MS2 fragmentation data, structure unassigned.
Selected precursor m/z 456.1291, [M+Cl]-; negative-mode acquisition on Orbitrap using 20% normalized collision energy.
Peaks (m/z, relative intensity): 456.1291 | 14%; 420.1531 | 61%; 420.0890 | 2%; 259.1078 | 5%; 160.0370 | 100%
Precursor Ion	C21H22ClF3N3O3-
Fragments	420.1531 C21H21F3N3O3-, 160.0370 C7H5F3N-
Neutral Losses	ClH (hydrogen chloride) to 420.1531
Formula	C21H22F3N3O3
Groups	lactam, urea, benzene ring, trifluoromethyl
Smiles	CCOc1ccc(N2CC(CNC(=O)Nc3ccc(C(F)(F)F)cc3)CC2=O)cc1
